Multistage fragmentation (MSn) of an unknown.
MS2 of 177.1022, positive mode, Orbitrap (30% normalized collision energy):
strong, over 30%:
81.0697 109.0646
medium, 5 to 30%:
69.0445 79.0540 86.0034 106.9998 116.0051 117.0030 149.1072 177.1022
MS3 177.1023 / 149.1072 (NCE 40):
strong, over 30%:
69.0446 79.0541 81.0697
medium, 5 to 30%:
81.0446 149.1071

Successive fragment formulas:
C10H13N2O+, minus CO gives C9H13N2+
Q: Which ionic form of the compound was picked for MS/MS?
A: [M+H-H2O]+
Q: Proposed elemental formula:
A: C10H14N2O2
Q: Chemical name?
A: 2-(1H-pyrazol-1-yl)cyclohexane-1-carboxylic acid
Q: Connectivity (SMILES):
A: C1CCCC(C(=O)O)C1n1cccn1
